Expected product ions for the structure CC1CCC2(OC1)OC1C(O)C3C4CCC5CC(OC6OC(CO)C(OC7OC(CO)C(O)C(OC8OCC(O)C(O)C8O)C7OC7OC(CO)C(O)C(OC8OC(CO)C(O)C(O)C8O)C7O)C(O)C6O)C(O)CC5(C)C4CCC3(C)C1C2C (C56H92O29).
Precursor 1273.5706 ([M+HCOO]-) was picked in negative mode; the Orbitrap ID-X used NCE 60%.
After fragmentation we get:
pic 71.013 intensité 791 "C3H3O2-"
pic 73.029 intensité 173 "C3H5O2-"
pic 83.013 intensité 192 "C4H3O2-"
pic 85.029 intensité 754 "C4H5O2-"
pic 87.008 intensité 217 "C3H3O3-"
pic 89.024 intensité 308 "C3H5O3-"
pic 95.013 intensité 310 "C5H3O2-"
pic 97.029 intensité 188 "C5H5O2-"
pic 99.009 intensité 114 "C4H3O3-"
pic 101.024 intensité 889 "C4H5O3-"
pic 113.024 intensité 999 "C5H5O3-"
pic 161.045 intensité 200 "C6H9O5-"
